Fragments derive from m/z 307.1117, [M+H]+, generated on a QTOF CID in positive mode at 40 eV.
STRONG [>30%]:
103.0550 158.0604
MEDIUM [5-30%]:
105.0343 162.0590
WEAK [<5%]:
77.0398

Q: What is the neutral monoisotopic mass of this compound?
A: 306.1038
Q: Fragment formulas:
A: 162.0590 C6H12NO2S+, 158.0604 C10H8NO+, 77.0398 C6H5+
Q: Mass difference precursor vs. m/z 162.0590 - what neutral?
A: C9H7NO
Q: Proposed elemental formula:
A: C15H18N2O3S
Q: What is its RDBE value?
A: 8
Q: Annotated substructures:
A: tertiary amine; benzene ring
Q: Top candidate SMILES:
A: CN(Cc1ncc(-c2ccccc2)o1)C1CCS(=O)(=O)C1
